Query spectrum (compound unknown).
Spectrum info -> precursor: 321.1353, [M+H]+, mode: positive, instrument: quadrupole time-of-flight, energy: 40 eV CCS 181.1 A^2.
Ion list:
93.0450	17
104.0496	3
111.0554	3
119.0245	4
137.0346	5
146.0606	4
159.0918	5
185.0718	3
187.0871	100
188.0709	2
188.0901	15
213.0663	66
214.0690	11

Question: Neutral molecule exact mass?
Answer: 320.1273
Question: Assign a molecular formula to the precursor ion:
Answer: C18H17N4O2+
Question: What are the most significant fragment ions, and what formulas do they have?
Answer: 213.0663 C12H9N2O2+, 187.0871 C11H11N2O+, 159.0918 C10H11N2+, 137.0346 C6H5N2O2+, 119.0245 C6H3N2O+, 111.0554 C5H7N2O+, 93.0450 C5H5N2+
Question: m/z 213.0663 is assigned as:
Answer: C12H9N2O2+
Question: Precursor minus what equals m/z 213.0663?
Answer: C6H8N2
Question: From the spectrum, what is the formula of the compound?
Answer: C18H16N4O2
Question: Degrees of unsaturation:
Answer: 13
Question: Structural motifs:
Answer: urea; benzene ring; pyridine
Question: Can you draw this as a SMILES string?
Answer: c1(CNC(=O)Nc2ccnc(Oc3ccccc3)c2)ccncc1
Question: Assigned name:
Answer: 1-(2-phenoxypyridin-4-yl)-3-[(pyridin-4-yl)methyl]urea
